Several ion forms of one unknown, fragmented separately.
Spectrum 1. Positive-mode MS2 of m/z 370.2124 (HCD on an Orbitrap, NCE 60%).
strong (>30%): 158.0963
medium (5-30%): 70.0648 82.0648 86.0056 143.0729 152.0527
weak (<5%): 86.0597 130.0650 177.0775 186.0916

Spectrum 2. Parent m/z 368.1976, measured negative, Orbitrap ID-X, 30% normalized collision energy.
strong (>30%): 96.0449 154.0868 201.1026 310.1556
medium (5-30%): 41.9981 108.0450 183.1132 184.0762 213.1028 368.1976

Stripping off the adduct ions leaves 369.2051 from 370.2124 as [M+H]+, 369.2049 from 368.1976 as [M-H]-.
Question: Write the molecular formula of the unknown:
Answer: C21H27N3O3
Question: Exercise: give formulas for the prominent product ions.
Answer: from the [M+H]+ precursor, 158.0963 C11H12N+; 143.0729 C10H9N+; 82.0648 C5H8N+; 70.0648 C4H8N+
Question: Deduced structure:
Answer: C(C)C1OC2(CCN(C(=O)Cc3c[nH]c4c(CC)cccc34)CC2)NC1=O
